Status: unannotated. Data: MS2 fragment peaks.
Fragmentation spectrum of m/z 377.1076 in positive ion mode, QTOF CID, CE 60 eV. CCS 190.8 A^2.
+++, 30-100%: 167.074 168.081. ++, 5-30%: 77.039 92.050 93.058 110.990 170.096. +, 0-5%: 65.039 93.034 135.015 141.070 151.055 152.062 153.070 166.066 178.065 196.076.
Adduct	[M+H]+
Formula	C20H16N4O2S
Smiles	O=C(NCc1noc(-c2cccs2)n1)N(c1ccccc1)c1ccccc1
